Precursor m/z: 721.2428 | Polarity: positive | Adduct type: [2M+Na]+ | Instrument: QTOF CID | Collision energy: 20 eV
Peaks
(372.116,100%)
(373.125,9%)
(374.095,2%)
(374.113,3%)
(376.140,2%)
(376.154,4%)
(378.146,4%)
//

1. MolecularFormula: C17H20FN3O2S
2. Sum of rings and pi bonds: 9
